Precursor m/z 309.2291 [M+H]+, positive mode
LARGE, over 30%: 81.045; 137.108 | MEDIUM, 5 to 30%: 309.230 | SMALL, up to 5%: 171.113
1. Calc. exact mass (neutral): 308.2212
2. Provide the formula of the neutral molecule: C16H28N4O2
3. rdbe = 5
4. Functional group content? carboxylic acid; tertiary amine; piperazine; pyrazole
5. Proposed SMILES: CCC(C(=O)O)N1CCN(Cc2cnn(C(C)(C)C)c2)CC1
6. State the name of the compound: 2-{4-[(1-tert-butyl-1H-pyrazol-4-yl)methyl]piperazin-1-yl}butanoic acid
7. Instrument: Bruker timsTOF Pro 2
8. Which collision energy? 20 eV
9. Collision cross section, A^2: 181.3
